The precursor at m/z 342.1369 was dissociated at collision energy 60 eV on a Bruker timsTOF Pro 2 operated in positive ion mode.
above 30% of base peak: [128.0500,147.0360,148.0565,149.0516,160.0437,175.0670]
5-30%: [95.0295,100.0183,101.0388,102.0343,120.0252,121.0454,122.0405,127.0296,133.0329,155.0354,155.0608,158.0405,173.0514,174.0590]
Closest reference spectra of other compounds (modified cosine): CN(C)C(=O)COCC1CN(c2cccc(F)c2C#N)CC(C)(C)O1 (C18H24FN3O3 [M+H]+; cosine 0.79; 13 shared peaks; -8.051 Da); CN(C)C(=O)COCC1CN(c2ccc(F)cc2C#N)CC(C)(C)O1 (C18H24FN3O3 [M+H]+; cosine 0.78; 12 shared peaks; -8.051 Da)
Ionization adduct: [M+H]+
Monoisotopic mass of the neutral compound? 341.1288
Q: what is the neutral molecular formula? C17H16FN5O2
Interpreted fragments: 160.0437 C9H5FN2+, 149.0516 C8H6FN2+, 147.0360 C8H4FN2+
Annotated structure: Cc1noc(C2CC(=O)N(C3CN(c4cccc(F)c4C#N)C3)C2)n1
What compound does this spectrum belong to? 2-fluoro-6-{3-[4-(3-methyl-1,2,4-oxadiazol-5-yl)-2-oxopyrrolidin-1-yl]azetidin-1-yl}benzonitrile
